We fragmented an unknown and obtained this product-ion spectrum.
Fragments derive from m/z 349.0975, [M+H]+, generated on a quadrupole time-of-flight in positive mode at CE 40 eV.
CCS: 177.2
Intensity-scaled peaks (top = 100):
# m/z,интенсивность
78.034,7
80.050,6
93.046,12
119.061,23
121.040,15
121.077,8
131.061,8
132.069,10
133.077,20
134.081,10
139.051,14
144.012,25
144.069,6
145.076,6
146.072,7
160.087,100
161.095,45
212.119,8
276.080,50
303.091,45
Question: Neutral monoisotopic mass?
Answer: 348.0892
Question: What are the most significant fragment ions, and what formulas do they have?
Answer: 303.091 C14H15N4O2S+; 160.087 C9H10N3+; 144.012 C5H6NO2S+
Question: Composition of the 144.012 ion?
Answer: C5H6NO2S+
Question: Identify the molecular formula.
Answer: C15H16N4O4S
Question: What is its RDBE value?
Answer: 10
Question: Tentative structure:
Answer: O=C(O)c1cccc(N2CCN(S(=O)(=O)c3cccnc3)CC2)n1
